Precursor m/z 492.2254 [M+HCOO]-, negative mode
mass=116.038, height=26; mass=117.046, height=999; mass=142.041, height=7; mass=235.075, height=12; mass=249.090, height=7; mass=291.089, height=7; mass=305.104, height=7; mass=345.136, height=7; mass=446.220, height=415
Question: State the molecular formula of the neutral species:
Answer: C25H29N5O3
Question: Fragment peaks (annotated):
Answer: 446.220 C25H28N5O3-; 117.046 C7H5N2-
Question: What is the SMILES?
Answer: O=C(Nc1cccc(C(=O)N2CCCC(CN3CCOCC3)C2)c1)c1ccc2nc[nH]c2c1
Question: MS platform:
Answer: Orbitrap ID-X, MSn scans merged into one pseudo-MS2
Question: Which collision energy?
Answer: merged NCE 15/20/40/60
